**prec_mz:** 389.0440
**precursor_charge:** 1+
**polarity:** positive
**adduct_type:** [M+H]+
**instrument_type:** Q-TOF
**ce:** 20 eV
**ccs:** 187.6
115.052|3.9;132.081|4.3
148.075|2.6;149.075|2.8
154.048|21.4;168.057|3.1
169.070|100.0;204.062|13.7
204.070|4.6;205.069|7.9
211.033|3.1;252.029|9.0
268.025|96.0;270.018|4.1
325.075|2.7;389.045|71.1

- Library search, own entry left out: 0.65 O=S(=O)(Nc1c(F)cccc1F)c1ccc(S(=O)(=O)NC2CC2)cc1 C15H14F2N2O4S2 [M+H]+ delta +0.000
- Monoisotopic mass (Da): 388.0363
- What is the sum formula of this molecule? C15H14F2N2O4S2
- Common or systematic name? N1-cyclopropyl-N4-(3,5-difluorophenyl)benzene-1,4-disulfonamide
- What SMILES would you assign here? O=S(=O)(Nc1cc(F)cc(F)c1)c1ccc(S(=O)(=O)NC2CC2)cc1
